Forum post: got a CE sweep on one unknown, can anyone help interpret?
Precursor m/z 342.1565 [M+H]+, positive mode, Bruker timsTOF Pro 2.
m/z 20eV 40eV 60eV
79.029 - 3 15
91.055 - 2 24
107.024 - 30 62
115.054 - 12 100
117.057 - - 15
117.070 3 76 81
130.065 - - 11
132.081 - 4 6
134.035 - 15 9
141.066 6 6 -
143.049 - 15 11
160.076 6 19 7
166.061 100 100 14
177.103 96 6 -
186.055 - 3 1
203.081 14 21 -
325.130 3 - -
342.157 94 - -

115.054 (C9H7+) becomes the base peak at high energy, while 166.061 (C7H8N3O2+) holds that role at low energy.
Q: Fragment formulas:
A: 203.081 C11H11N2O2+, 177.103 C10H13N2O+, 166.061 C7H8N3O2+, 160.076 C10H10NO+, 143.049 C10H7O+, 134.035 C6H4N3O+, 130.065 C9H8N+, 117.070 C9H9+
Q: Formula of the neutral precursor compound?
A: C17H19N5O3
Q: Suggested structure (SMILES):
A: COCc1cc(NC(=O)N2CCc3c(cccc3C(N)=O)C2)ncn1
